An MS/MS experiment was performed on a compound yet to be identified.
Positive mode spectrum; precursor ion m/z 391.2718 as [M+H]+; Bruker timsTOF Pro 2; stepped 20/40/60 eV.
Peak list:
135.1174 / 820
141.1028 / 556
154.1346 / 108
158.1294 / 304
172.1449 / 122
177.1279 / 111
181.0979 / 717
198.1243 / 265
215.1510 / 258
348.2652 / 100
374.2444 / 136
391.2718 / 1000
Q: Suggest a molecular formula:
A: C21H34N4O3
Q: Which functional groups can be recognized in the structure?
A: amide; urea; piperidine
Q: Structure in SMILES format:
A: NC(=O)N1CCCC(CNC(=O)CNC(=O)CC23CC4CC(CC(C4)C2)C3)C1
